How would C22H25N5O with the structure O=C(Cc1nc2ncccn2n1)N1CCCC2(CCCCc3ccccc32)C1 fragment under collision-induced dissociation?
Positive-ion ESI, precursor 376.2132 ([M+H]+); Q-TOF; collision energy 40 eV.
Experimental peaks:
91.0548 64
105.0704 85
115.0549 61
117.0705 511
129.0705 414
131.0863 552
133.0516 719
143.0864 390
145.1017 330
153.0102 53
157.1021 622
160.0625 153
161.0465 999
171.1176 111
178.0729 224
190.0731 127
199.1487 203
216.1755 384
358.2041 76
376.2142 461
